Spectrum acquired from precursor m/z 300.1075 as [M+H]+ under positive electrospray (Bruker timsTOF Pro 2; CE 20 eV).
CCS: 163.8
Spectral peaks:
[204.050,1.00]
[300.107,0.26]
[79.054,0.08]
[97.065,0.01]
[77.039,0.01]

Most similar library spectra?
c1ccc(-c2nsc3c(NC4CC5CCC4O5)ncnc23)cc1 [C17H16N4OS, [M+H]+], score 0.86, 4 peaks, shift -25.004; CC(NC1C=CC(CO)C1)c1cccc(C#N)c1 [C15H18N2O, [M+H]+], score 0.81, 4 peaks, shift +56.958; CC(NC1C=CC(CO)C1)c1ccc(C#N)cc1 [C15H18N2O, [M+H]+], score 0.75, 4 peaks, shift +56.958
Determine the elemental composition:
C12H12F3N5O
Unsaturation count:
8
Give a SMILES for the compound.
OCC1C=CC(Nc2cc(C(F)(F)F)nc3ncnn23)C1
